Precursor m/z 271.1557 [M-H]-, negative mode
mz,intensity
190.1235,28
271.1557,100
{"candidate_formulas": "C15H28S2 (-1.0 ppm), C15H20N4O (-2.7 ppm), C8H17FN10 (+3.0 ppm), C7H22ClFN8 (-3.8 ppm); 6 CHNOPSFCl formulas within 5 ppm", "formula": "C15H20N4O", "fragments": "190.1235 C12H16NO-", "groups": "amide; benzene ring", "smiles": "CN(Cc1ncn[nH]1)C(=O)c1ccccc1C(C)(C)C", "instrument": "Orbitrap ID-X", "collision_energy": "merged NCE 20/45/60"}
